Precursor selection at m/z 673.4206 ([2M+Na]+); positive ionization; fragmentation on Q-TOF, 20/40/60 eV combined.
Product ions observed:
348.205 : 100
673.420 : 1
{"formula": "C20H27N3O", "fragments": "348.205 C20H27N3NaO+"}
